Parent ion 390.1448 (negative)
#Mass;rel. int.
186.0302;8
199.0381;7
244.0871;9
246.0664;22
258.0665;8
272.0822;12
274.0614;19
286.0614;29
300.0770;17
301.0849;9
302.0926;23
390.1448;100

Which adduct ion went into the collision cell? [M-H]-. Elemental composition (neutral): C22H21N3O4. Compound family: Organoheterocyclic compounds > Diazanaphthalenes > Benzodiazines. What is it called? Icotinib. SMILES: C#Cc1cccc(Nc2ncnc3cc4c(cc23)OCCOCCOCCO4)c1. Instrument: Orbitrap ID-X. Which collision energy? stepped or merged NCE 20/45/60.
